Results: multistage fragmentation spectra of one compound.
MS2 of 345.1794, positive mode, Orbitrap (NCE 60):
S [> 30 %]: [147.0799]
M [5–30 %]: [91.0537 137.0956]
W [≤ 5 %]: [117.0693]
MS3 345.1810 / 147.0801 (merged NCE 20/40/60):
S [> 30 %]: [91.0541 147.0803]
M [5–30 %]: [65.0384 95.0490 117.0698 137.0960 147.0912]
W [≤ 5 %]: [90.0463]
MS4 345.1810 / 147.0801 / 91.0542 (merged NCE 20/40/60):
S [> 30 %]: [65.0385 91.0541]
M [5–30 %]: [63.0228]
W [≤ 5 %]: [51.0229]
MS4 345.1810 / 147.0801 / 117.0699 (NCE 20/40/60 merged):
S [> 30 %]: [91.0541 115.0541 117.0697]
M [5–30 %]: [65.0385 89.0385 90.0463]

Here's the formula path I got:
C19H25N2O4+, minus C9H14N2O3 gives C10H11O+, minus C3H4O gives C7H7+
C19H25N2O4+, minus C9H14N2O3 gives C10H11O+, minus CH2O gives C9H9+
Ionization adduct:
[M+H]+
Molecular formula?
C19H24N2O4
Output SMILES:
CCCc1ccc(C(=O)N2CCC(N3C(=O)COCC3=O)CC2)cc1
